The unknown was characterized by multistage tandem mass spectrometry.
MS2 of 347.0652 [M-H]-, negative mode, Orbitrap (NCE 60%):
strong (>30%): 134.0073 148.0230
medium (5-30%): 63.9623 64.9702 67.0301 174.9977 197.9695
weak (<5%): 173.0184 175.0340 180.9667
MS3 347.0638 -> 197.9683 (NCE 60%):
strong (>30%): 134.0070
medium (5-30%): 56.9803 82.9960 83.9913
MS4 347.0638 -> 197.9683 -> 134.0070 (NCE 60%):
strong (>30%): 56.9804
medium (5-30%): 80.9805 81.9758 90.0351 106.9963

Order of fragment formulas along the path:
C15H15N4O2S2- -(C8H11N3)-> C7H4NO2S2- -(O2S)-> C7H4NS-
1. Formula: C15H16N4O2S2
2. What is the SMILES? O=S(=O)(NC1CC(Cn2cccn2)C1)c1cnc2ccsc2c1
